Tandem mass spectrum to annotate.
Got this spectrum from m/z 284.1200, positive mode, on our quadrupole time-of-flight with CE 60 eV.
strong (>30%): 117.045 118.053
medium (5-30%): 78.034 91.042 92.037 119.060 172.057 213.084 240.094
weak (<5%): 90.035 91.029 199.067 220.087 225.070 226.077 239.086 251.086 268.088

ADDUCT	[M+H]+
PRECURSOR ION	C16H15FN3O+
FORMULA	C16H14FN3O
GROUPS	amide; benzene ring; pyridine; imidazole; aryl fluoride
SMILES	CCc1cc(NC(=O)c2ccc3nccn3c2)ccc1F
